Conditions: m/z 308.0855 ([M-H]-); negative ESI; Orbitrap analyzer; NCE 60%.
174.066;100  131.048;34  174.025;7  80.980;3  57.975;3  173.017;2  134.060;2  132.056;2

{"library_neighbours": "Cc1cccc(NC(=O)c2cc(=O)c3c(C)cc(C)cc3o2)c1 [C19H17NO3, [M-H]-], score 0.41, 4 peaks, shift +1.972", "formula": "C17H15N3OS", "fragments": "174.025 C9H6N2S-", "rdbe": "12", "smiles": "CC(=O)Nc1ccc(Nc2nc(-c3ccccc3)cs2)cc1"}
